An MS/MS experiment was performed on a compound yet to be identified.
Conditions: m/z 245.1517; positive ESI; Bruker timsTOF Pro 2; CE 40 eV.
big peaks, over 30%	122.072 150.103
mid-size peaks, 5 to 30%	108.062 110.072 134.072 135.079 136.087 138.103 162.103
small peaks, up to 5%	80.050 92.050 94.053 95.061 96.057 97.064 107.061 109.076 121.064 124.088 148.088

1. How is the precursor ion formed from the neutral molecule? [M+H]+
2. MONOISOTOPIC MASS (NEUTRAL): 244.1436
3. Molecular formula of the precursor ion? C12H17N6+
4. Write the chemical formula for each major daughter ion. 150.103 C8H12N3+, 136.087 C7H10N3+, 135.079 C7H9N3+, 134.072 C7H8N3+, 122.072 C6H8N3+
5. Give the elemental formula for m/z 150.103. C8H12N3+
6. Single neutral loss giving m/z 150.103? C4H5N3
7. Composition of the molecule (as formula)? C12H16N6
8. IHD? 8
9. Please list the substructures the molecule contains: aniline nitrogen, piperidine, pyrimidine
10. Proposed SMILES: Cn1cnnc1C1CCCN(c2ncccn2)C1
